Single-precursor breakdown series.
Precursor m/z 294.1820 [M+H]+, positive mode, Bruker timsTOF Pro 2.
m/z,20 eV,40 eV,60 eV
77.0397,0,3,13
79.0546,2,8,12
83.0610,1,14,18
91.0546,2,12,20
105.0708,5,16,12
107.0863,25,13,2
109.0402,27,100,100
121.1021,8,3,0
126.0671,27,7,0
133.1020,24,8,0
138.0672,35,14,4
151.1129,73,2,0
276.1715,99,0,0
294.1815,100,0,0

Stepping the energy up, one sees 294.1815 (C15H24N3O3+) lose its lead to 109.0402 (C5H5N2O+).
{"fragments": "276.1715 C15H22N3O2+; 151.1129 C10H15O+; 138.0672 C6H8N3O+; 133.1020 C10H13+; 126.0671 C5H8N3O+; 109.0402 C5H5N2O+; 107.0863 C8H11+; 105.0708 C8H9+", "formula": "C15H23N3O3", "smiles": "Cn1nccc1C(=O)NCC1CCC2(CCOCC2)C1O", "name": "N-({1-hydroxy-8-oxaspiro[4.5]decan-2-yl}methyl)-1-methyl-1H-pyrazole-5-carboxamide"}
